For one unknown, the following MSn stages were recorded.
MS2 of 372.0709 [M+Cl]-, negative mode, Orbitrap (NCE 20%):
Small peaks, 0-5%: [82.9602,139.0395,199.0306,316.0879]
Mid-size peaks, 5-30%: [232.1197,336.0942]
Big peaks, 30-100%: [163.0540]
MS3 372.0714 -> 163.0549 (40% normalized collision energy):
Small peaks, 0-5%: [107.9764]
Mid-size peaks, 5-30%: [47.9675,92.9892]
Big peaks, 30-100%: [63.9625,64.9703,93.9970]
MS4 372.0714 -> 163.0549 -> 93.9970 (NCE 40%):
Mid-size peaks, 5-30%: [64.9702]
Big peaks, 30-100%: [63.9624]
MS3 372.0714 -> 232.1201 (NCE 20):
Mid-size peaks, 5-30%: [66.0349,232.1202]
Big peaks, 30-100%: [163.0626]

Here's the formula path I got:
C11H17ClF2N5O3S- -(C6H6ClF2N3O)-> C5H11N2O2S- -(C4H7N)-> CH4NO2S-
Give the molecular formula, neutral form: C11H17F2N5O3S. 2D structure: CNS(=O)(=O)C1CCN(C(=O)Nc2cnn(C)c2C(F)F)C1.
